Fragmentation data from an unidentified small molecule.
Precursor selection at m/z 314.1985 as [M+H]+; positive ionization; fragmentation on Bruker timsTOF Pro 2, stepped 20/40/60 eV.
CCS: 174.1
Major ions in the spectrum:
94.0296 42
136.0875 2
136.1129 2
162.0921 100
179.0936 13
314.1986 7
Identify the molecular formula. C17H23N5O. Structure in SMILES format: O=C(c1cccn1C1CCCC1)N1CCCCC1c1nc[nH]n1.
